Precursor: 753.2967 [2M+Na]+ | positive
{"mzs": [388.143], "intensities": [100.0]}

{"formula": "C21H20FN3O2", "fragments": "388.143 C21H20FN3NaO2+", "instrument": "Bruker timsTOF Pro 2", "collision_energy": "stepped 20/40/60 eV", "ccs": "264.2"}
